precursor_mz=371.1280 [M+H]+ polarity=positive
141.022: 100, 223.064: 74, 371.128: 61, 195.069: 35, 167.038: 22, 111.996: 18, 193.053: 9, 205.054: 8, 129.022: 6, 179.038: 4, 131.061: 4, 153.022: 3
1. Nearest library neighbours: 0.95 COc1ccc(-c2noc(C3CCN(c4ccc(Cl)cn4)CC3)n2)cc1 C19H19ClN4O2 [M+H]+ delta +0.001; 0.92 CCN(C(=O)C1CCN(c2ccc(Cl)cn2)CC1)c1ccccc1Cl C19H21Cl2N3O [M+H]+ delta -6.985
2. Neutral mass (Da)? 370.1197
3. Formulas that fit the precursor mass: C19H21F3O2S (-1.9 ppm), C19H19ClN4O2 (+2.9 ppm), C14H20Cl2N8 (+5.2 ppm); 116 CHNOPSFCl formulas within 10 ppm
4. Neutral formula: C19H19ClN4O2
5. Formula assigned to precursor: C19H20ClN4O2+
6. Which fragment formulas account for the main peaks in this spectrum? 195.069 C10H12ClN2+, 193.053 C10H10ClN2+, 179.038 C9H8ClN2+, 167.038 C8H8ClN2+, 141.022 C6H6ClN2+, 131.061 C8H7N2+, 129.022 C5H6ClN2+, 111.996 C5H3ClN+
7. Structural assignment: COc1ccccc1-c1noc(C2CCN(c3ccc(Cl)cn3)CC2)n1
8. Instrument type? Bruker timsTOF Pro 2
9. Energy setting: 20/40/60 eV combined
10. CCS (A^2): 176.5
